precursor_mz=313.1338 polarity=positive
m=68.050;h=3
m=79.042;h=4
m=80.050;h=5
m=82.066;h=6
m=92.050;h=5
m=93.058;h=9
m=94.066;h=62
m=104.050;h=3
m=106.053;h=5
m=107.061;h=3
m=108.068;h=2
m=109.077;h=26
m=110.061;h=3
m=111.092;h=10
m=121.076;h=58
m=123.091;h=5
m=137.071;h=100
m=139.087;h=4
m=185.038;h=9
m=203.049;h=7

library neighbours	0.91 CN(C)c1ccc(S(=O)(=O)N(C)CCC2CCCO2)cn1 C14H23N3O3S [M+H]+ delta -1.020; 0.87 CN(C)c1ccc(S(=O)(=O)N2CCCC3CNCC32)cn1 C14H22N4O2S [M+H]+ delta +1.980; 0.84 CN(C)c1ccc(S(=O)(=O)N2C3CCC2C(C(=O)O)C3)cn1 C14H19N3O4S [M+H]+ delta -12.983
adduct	[M+H]+
candidate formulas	C8H15F3N8O2 (-1.5 ppm), C13H20N4O3S (+2.9 ppm), C16H16F4N2 (+5.0 ppm), C20H21ClO (-5.0 ppm); 40 CHNOPSFCl formulas within 10 ppm
formula	C13H20N4O3S
groups	amide, sulfonamide, pyridine, pyrrolidine
smiles	c1(N(C)C)ccc(S(=O)(=O)N2CCC(CC(N)=O)C2)cn1
name	2-(1-{[6-(dimethylamino)pyridin-3-yl]sulfonyl}pyrrolidin-3-yl)acetamide
instrument	Bruker timsTOF Pro 2
collision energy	40 eV
ccs	168.6
